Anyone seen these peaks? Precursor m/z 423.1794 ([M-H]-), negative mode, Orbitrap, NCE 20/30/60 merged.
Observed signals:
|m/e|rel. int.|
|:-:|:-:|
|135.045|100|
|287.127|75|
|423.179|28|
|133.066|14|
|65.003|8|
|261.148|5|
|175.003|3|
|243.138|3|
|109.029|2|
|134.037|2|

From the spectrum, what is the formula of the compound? C25H28O6
Structure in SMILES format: CC(C)=CCc1c(O)c(CC=C(C)C)c2c(c1O)C(=O)CC(c1cc(O)cc(O)c1)O2
Identify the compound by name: Monotesone B
Natural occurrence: Monotes engleri
